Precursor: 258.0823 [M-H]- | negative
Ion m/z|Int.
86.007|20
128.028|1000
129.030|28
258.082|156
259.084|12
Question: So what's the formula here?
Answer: C12H13N5S
Question: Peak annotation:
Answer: 128.028 C4H6N3S-
Question: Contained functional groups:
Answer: benzene ring, imidazole
Question: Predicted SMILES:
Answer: CCc1nsc(NCc2ccc3[nH]cnc3c2)n1
Question: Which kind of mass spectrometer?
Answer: Bruker timsTOF Pro 2
Question: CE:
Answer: 20 eV
